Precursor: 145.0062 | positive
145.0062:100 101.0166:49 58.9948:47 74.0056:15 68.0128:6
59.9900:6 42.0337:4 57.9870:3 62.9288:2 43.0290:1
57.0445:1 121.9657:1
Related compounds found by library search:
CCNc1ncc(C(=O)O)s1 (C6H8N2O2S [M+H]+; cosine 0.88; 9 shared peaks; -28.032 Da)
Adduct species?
[M+H]+
neutral_monoisotopic_mass:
143.9993
Possible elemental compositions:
C3H6ClFO3 (-0.2 ppm), C4H4N2O2S (-3.0 ppm)
Molecular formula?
C4H4N2O2S
Can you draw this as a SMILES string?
O=C(O)Cc1csnn1
Instrument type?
Orbitrap ID-X, MSn scans merged into one pseudo-MS2
Energy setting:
merged NCE 20/40/45/60
